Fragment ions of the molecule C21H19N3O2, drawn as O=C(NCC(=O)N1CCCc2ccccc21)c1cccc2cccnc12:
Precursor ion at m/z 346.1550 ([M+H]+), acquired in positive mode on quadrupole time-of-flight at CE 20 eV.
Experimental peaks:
(121.065,10)
(156.045,10) C10H6NO+
(177.128,19)
(185.071,78) C11H9N2O+
(213.066,100) C12H9N2O2+
(346.155,3) C21H20N3O2+
